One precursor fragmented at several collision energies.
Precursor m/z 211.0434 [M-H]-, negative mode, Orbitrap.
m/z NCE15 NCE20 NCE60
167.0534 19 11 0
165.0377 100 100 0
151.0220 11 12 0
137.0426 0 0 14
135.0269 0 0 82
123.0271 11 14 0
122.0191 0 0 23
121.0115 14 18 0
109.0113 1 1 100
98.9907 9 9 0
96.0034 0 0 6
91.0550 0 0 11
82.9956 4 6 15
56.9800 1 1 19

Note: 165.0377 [C9H9OS-] is the top peak at low CE, replaced by 109.0113 [C6H5S-] once the energy is high.
Q: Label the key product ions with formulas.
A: 167.0534 C9H11OS-, 165.0377 C9H9OS-, 151.0220 C8H7OS-, 137.0426 C8H9S-, 135.0269 C8H7S-, 123.0271 C7H7S-, 122.0191 C7H6S-, 121.0115 C7H5S-
Q: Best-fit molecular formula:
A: C10H12O3S
Q: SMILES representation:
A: O=C(O)C1(c2cccs2)CCOCC1
